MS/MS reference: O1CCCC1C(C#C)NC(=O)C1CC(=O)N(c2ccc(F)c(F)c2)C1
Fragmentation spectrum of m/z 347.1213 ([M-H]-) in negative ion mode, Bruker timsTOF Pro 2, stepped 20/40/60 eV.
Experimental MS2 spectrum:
206.0823:999[C11H12NO3-] 98.0247:887[C4H4NO2-] 176.0717:281[C10H10NO2-] 106.0297:209[C6H4NO-] 122.0617:183[C7H8NO-] 152.0718:107[C8H10NO2-] 128.0317:97[C6H4F2N-] 108.0459:74[C6H6NO-] 188.0715:48[C11H10NO2-] 152.0313:46[C8H4F2N-] 222.0378:39[C11H6F2NO2-] 162.0920:30[C10H12NO-]
